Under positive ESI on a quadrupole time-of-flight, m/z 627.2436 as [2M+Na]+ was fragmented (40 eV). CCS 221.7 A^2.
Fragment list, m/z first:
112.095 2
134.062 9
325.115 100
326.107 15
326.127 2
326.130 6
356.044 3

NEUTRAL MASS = 302.1267
PRECURSOR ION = C32H36N4NaO8+
FRAGMENTS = 325.115 C16H18N2NaO4+, 134.062 C8H8NO+
FORMULA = C16H18N2O4
RDBE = 9
GROUPS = carboxylic acid; amide; lactam; benzene ring
SMILES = O=C(O)CCN(C(=O)c1ccc2c(c1)CCC(=O)N2)C1CC1
